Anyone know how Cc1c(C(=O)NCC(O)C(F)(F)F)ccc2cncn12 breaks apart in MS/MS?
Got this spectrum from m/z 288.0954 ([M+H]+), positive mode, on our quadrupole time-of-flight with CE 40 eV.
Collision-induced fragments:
strong (>30%): 106.066 131.061 156.027 [C4H5F3NO2+] 159.056 233.091
medium (5-30%): 79.055 104.050 288.096 [C12H13F3N3O2+]
